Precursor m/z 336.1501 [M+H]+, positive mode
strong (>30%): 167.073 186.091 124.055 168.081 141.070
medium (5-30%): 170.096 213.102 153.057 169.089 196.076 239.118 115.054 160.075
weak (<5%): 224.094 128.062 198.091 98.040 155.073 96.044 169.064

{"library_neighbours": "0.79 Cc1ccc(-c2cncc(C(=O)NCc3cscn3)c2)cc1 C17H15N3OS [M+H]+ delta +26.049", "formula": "C20H18FN3O", "smiles": "Cc1cccc(-c2cncc(C(=O)NC(C)c3ncccc3F)c2)c1", "instrument": "Orbitrap ID-X", "collision_energy": "NCE 60%"}
